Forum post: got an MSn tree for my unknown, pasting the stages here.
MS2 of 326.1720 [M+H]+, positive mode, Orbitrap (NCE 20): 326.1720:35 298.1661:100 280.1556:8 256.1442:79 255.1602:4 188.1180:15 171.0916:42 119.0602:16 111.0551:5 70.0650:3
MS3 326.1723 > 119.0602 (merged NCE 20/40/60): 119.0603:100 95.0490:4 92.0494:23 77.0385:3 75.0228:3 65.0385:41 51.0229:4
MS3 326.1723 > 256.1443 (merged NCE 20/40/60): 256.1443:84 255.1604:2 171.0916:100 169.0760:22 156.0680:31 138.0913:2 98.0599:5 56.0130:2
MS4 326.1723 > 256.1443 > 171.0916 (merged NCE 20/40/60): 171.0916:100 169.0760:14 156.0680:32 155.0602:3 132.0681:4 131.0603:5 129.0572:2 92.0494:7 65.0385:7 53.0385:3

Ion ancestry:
C16H20N7O+ -(C9H13N5O)-> C7H7N2+
C16H20N7O+ -(CH2N4)-> C15H18N3O+ -(C4H7NO)-> C11H11N2+
1. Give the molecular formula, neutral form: C16H19N7O
2. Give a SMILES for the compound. c12ccccc1[nH]c(C1CCCN1C(=O)CCCn1cnnn1)n2
